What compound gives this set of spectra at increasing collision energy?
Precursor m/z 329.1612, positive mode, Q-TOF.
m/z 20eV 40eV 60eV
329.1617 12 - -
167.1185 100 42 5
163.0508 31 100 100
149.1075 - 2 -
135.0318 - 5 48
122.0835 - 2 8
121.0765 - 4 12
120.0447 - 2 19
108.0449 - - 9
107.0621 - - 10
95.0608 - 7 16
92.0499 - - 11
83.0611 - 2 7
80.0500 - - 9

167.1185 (C9H15N2O+) dominates at low energy and 163.0508 (C8H7N2O2+) at high energy.
{"adduct": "[M+H]+", "fragments": "167.1185 C9H15N2O+; 163.0508 C8H7N2O2+; 121.0765 C7H9N2+; 120.0447 C7H6NO+; 107.0621 C6H7N2+; 95.0608 C5H7N2+; 92.0499 C6H6N+", "formula": "C17H20N4O3", "smiles": "Cn1nccc1C1OCCCC1CNc1ccc2oc(=O)[nH]c2c1"}
